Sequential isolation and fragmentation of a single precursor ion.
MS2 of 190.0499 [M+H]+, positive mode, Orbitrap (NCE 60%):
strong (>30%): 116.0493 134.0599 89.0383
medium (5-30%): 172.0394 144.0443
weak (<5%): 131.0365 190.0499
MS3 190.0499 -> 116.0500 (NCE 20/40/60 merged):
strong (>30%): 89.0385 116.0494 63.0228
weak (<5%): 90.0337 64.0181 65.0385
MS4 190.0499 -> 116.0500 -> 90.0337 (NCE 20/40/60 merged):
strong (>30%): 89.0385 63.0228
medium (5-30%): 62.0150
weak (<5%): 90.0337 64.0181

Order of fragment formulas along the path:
C10H8NO3+ -(C2H2O3)-> C8H6N+ -(C2H2)-> C6H4N+
formula	C10H7NO3
smiles	O=C(O)c1ccc2cccnc2c1O
